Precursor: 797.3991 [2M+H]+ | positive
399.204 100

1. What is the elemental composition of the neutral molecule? C21H26N4O4
2. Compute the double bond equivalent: 11
3. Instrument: Bruker timsTOF Pro 2
4. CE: stepped 20/40/60 eV
5. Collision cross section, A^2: 276.5
